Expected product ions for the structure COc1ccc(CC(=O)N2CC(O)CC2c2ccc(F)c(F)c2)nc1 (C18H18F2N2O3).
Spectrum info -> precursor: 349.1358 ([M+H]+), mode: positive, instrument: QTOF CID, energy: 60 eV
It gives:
strong (>30%): 123.069 150.056 118.030 91.042 141.052
medium (5-30%): 145.046 164.044 90.035 135.032 165.052 80.051 101.040 121.046 107.038 94.066 91.019 127.036 115.055 92.050 79.043
Collision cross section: 175.7
